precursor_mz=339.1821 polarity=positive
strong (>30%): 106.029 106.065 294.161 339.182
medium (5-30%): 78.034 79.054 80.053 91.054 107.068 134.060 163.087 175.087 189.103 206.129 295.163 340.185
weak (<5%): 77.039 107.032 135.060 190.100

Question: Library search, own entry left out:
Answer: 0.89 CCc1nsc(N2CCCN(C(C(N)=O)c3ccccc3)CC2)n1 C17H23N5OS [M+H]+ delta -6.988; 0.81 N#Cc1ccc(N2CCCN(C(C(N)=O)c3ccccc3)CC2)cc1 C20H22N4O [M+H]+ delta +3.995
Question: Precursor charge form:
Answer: [M+H]+
Question: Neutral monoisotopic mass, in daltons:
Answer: 338.1743
Question: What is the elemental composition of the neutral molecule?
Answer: C19H22N4O2
Question: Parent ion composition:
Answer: C19H23N4O2+
Question: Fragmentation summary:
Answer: 294.161 C18H20N3O+, 189.103 C11H13N2O+, 175.087 C10H11N2O+, 134.060 C8H8NO+, 106.065 C7H8N+, 106.029 C6H4NO+, 79.054 C6H7+, 78.034 C5H4N+
Question: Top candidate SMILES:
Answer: c1ccccc1C(C(N)=O)N1CCCN(C(=O)c2ccncc2)CC1
Question: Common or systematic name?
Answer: 2-phenyl-2-[4-(pyridine-4-carbonyl)-1,4-diazepan-1-yl]acetamide
Question: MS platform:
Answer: Bruker timsTOF Pro 2
Question: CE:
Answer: stepped 20/40/60 eV
Question: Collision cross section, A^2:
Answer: 180.7
